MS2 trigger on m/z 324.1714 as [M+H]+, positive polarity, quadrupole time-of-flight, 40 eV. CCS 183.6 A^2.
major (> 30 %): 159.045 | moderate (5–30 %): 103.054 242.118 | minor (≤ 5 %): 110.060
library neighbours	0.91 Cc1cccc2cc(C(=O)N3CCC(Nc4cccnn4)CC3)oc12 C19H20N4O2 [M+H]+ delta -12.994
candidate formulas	C16H22FN3O3 (-1.2 ppm), C19H21N3O2 (+2.3 ppm), C14H21F4N3O (+6.3 ppm), C14H27FNO4P (-6.3 ppm), C12H18FN9O (+7.1 ppm); 28 CHNOPSFCl formulas within 10 ppm
formula	C19H21N3O2
fragments	242.118 C15H16NO2+; 159.045 C10H7O2+; 103.054 C8H7+
smiles	Cc1ccc2oc(C(=O)N3CCCC(n4ccnc4C)C3)cc2c1
